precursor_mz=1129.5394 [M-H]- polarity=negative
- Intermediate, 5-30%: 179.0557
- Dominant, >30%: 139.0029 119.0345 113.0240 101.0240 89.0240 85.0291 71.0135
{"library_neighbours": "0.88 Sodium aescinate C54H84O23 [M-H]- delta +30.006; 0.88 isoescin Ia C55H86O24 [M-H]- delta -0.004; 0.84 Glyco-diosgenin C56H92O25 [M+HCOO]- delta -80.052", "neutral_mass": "1130.5509", "formula": "C55H86O24", "fragments": "119.0345 C4H7O4-, 113.0240 C5H5O3-, 101.0240 C4H5O3-, 89.0240 C3H5O3-, 85.0291 C4H5O2-", "diagnostic_ions": "113.0240 = hexuronic-acid or hexose ring fragment", "np_class": "Terpenoids > Triterpenoids", "name": "Escin", "smiles": "CC=C(C)C(=O)OC1C(OC(C)=O)C2(CO)C(O)CC3(C)C(=CCC4C5(C)CCC(OC6OC(C(=O)O)C(OC7OC(CO)C(O)C(O)C7O)C(O)C6OC6OC(CO)C(O)C(O)C6O)C(C)(CO)C5CCC43C)C2CC1(C)C", "reported_from": "Aesculus hippocastanum, Aesculus chinensis, Aesculus turbinata, Aesculus indica", "instrument": "Orbitrap ID-X", "collision_energy": "NCE 30%"}
